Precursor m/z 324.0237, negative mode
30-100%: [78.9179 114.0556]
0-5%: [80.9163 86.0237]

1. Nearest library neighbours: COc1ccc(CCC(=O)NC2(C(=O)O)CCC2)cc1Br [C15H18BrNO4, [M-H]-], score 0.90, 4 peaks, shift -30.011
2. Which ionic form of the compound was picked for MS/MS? [M-H]-
3. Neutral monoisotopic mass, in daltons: 325.0314
4. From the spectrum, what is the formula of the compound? C14H16BrNO3
5. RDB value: 7
6. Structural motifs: carboxylic acid; amide; benzene ring; pyrrolidine; aryl bromide
7. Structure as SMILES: Brc1cccc(CCC(=O)N2CCCC2C(=O)O)c1
8. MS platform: Bruker timsTOF Pro 2
9. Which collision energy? 60 eV
10. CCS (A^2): 169.5
